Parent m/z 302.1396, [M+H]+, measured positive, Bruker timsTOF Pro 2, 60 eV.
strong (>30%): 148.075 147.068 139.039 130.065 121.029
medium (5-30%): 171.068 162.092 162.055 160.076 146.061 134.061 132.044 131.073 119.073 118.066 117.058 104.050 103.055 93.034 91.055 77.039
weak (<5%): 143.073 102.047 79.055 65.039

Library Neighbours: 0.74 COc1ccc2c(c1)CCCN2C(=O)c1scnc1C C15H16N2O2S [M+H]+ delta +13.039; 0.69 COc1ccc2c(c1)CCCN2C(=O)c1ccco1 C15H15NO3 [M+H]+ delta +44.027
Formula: C17H19NO4
Precursor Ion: C17H20NO4+
Smiles: COc1ccc2c(c1)CCCN2C(=O)c1cc(CO)c(C)o1
